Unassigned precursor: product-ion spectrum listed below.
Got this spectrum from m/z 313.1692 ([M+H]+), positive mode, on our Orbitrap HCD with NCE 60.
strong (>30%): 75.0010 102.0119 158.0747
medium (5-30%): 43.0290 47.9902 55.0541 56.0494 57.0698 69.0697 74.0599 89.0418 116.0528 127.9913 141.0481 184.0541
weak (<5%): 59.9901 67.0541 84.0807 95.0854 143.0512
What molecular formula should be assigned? C14H24N4O2S
Proposed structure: CC1(C)CC(NC(=O)Nc2nnc(C(C)(C)C)s2)CCO1
